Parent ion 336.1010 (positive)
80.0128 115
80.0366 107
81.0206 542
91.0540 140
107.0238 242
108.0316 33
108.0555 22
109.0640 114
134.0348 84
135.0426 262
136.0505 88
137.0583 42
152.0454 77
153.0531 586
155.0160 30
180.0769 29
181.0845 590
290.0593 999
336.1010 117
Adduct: [M+H]+. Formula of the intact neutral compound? C15H17N3O4S. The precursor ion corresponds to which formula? C15H18N3O4S+. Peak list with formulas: 290.0593 C13H12N3O3S+, 181.0845 C8H11N3O2+, 153.0531 C6H7N3O2+. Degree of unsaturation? 9. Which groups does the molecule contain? ester; sulfonamide; benzene ring; pyrazole. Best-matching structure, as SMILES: CCOC(=O)c1cnn2c1N(S(=O)(=O)c1cccc(C)c1)CC2. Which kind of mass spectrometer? Orbitrap ID-X. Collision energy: merged NCE 20/30/60.
